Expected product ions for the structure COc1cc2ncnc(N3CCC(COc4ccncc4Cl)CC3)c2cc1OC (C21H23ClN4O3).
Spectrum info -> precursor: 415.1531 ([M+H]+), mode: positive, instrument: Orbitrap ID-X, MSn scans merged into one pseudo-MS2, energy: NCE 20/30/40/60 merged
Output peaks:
41.0385: 2 C3H5+
79.0540: 4 C6H7+
81.0697: 3 C6H9+
98.0962: 2 C6H12N+
174.0423: 3
186.0660: 3 C10H8N3O+
187.0739: 3
189.0656: 17 C10H9N2O2+
202.0609: 3 C10H8N3O2+
206.0923: 3 C10H12N3O2+
218.0923: 20 C11H12N3O2+
232.1079: 3 C12H14N3O2+
242.0925: 3 C13H12N3O2+
242.1287: 3 C14H16N3O+
258.1237: 4 C14H16N3O2+
270.1238: 7 C15H16N3O2+
271.1315: 4
272.1400: 4 C15H18N3O2+
286.1550: 100 C16H20N3O2+
415.1525: 43 C21H24ClN4O3+
